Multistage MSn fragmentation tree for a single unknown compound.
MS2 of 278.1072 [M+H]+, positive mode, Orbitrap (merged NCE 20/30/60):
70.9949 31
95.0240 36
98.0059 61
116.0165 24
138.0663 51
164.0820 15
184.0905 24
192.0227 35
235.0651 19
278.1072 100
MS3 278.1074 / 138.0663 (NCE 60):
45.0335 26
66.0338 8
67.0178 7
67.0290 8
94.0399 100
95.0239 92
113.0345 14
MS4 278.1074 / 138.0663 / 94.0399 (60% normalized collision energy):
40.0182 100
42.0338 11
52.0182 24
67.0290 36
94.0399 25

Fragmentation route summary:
C12H16N5OS+, minus C6H8N2S gives C6H8N3O+, minus C2H4O gives C4H4N3+
formula: C12H15N5OS
smiles: O=C(c1ccn[nH]1)N1CCN(Cc2cscn2)CC1
